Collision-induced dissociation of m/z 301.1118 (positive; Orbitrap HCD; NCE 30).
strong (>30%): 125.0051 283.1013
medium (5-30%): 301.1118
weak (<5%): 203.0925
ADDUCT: [M+H]+
CANDIDATE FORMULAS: C15H16N4OS (+0.1 ppm), C11H21FO6S (+0.8 ppm), C13H18FN2O3P (+2.1 ppm), C11H19ClF2N2O3 (-2.3 ppm), C14H20O5S (+4.6 ppm); 19 CHNOPSFCl formulas within 5 ppm
FORMULA: C15H16N4OS
FRAGMENTS: 283.1013 C15H15N4S+, 125.0051 C6H5OS+
SMILES: Cc1ccsc1C(=O)Nc1cccn2nc(C(C)C)nc12
NAME: 3-METHYL-N-[2-(PROPAN-2-YL)-[1,2,4]TRIAZOLO[1,5-A]PYRIDIN-8-YL]THIOPHENE-2-CARBOXAMIDE
